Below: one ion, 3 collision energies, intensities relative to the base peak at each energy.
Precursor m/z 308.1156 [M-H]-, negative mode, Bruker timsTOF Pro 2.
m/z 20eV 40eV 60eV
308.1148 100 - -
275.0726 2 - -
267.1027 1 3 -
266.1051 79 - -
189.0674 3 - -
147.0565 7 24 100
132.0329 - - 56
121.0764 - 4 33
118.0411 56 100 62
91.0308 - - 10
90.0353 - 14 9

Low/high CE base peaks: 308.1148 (C16H14N5O2-) / 147.0565 (C8H7N2O-).
What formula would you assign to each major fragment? 266.1051 C14H12N5O-; 147.0565 C8H7N2O-; 121.0764 C7H9N2-; 118.0411 C6H4N3-
Anyone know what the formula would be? C16H15N5O2
Proposed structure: CC(=O)Nc1ccc(C)cc1NC(=O)c1cnn2ncccc12
